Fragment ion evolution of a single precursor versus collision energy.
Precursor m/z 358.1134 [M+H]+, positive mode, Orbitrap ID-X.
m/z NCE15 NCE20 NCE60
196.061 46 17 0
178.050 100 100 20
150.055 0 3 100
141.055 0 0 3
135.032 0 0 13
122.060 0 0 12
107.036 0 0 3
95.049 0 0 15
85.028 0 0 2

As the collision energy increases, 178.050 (C9H8NO3+) gives way to 150.055 (C8H8NO2+) as the dominant ion.
1. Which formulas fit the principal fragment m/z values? 196.061 C9H10NO4+, 178.050 C9H8NO3+, 150.055 C8H8NO2+, 135.032 C7H5NO2+, 122.060 C7H8NO+, 95.049 C6H7O+
2. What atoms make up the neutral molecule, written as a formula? C15H19NO9
3. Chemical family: Organooxygen compounds / Carbohydrates and carbohydrate conjugates
4. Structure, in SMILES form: C1(OC2Oc3cc(OC)ccc3NC2=O)OC(CO)C(O)C(O)C1O
5. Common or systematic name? (2S,3R,4S,5S,6R)-2-[[(2R)-3-hydroxy-7-methoxy-2H-1,4-benzoxazin-2-yl]oxy]-6-(hydroxymethyl)oxane-3,4,5-triol
